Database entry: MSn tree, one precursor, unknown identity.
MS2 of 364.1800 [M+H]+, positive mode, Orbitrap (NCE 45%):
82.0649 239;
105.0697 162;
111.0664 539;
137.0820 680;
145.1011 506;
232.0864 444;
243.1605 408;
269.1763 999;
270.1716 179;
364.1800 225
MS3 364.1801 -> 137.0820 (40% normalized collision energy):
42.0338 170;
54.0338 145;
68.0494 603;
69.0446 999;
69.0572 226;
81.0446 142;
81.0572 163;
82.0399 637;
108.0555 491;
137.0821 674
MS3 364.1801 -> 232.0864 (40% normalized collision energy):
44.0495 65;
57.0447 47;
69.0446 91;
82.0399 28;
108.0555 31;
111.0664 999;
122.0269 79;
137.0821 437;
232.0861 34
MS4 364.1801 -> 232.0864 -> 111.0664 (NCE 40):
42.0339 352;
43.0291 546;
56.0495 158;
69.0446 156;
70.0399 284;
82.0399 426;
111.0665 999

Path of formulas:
C17H26N5O2S+ -(C11H17NO2S)-> C6H9N4+
C17H26N5O2S+ -(C10H12)-> C7H14N5O2S+ -(C3H7NO2S)-> C4H7N4+
Formula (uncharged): C17H25N5O2S
Output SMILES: Cc1ccc(C2CCN(c3nnc(C(C)NS(C)(=O)=O)n3C)C2)cc1
